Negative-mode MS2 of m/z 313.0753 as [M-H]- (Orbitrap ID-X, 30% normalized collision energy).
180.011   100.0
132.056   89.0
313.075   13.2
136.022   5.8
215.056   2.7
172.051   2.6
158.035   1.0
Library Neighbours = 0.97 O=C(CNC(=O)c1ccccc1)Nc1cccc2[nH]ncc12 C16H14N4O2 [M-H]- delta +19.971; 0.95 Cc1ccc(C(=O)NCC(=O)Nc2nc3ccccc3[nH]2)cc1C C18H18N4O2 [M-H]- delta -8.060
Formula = C15H14N4O2S
Fragments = 180.011 C8H6NO2S-, 136.022 C7H6NS-, 132.056 C7H6N3-
Name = N-(1H-1,3-BENZODIAZOL-2-YL)-2-[(3-METHYLTHIOPHEN-2-YL)FORMAMIDO]ACETAMIDE
Smiles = Cc1ccsc1C(=O)NCC(=O)Nc1nc2ccccc2[nH]1
